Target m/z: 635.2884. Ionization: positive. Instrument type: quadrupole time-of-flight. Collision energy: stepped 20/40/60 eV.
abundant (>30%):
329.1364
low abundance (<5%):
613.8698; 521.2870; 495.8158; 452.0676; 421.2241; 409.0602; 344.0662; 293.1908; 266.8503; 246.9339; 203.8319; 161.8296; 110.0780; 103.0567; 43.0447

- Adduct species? [2M+Na]+
- What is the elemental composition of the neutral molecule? C18H18N4O
- Top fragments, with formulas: 329.1364 C18H18N4NaO+
- Substructure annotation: amide; benzene ring; pyridine; pyrazole
- Proposed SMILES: c1cc(-c2ccnn2CC(=O)N(CC)c2ccccc2)ccn1
